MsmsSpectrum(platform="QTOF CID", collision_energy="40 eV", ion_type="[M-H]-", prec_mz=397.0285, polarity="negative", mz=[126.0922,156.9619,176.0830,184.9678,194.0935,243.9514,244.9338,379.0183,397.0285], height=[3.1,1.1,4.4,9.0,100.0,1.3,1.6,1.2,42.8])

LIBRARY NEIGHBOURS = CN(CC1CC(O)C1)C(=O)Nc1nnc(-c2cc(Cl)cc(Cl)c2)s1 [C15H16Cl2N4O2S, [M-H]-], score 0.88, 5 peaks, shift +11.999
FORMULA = C16H16Cl2N4O2S
FRAGMENTS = 126.0922 C7H12NO-
RDBE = 10
SMILES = O=C(Nc1nnc(-c2cc(Cl)cc(Cl)c2)s1)N1CCC2CCC(O)C21
